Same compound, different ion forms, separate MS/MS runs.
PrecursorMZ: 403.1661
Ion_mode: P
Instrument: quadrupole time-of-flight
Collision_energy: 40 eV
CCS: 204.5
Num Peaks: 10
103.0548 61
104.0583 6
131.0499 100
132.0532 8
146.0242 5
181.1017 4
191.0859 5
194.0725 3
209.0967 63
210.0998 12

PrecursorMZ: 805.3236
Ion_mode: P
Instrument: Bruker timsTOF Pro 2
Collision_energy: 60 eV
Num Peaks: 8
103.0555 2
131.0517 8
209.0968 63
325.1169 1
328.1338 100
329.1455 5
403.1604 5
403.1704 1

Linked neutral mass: 402.1588 from 403.1661 as [M+H]+, 402.1582 from 805.3236 as [2M+H]+
1. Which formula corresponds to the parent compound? C24H22N2O4
2. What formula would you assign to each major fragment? from the [2M+H]+ precursor, 328.1338 C22H18NO2+; 209.0968 C15H13O+
3. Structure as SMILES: O=C(O)CNC(=O)c1ccc(NC(=O)c2ccccc2CCc2ccccc2)cc1
